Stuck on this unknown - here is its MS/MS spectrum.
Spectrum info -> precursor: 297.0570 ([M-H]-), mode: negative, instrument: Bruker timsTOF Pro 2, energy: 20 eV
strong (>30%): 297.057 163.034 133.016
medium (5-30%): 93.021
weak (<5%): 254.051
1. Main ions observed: 163.034 C8H7N2S-; 133.016 C5HN4O-; 93.021 C3HN4-
2. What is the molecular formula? C13H10N6OS
3. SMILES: Cc1cccc2sc(NC(=O)Cn3cnc(C#N)n3)nc12
4. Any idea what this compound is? 2-(3-cyano-1H-1,2,4-triazol-1-yl)-N-(4-methyl-1,3-benzothiazol-2-yl)acetamide
